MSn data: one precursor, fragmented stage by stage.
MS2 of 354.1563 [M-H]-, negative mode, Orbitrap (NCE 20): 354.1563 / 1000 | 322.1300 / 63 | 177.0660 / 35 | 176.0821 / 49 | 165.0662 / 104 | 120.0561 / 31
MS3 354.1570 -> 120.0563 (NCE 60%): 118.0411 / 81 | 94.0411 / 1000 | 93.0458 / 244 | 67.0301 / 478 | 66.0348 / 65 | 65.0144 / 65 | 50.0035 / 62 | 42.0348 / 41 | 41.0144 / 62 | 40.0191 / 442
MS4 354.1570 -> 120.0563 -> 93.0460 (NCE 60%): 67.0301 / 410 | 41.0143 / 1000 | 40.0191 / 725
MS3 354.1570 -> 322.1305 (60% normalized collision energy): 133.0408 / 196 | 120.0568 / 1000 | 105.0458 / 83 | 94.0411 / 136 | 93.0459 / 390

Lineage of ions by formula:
C18H20N5O3- -(C12H14N2O3)-> C6H6N3- -(CHN)-> C5H5N2-
C18H20N5O3- -(CH4O)-> C17H16N5O2-
{"formula": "C18H21N5O3", "smiles": "COC(=O)Nc1ccc(NC(=O)C2CCCN(c3cnccn3)C2)cc1"}
